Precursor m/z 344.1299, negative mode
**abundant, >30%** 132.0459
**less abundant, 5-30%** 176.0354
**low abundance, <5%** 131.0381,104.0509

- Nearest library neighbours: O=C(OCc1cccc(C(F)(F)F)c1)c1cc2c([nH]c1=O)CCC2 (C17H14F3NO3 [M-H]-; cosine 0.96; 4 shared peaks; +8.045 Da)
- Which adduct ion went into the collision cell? [M-H]-
- What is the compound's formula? C22H19NO3
- Formula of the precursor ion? C22H18NO3-
- Compound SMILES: c1cccc(-c2ccc(COC(=O)c3cc4c([nH]c3=O)CCC4)cc2)c1
- Instrument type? Bruker timsTOF Pro 2
- CE: 60 eV
- CCS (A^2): 192.1
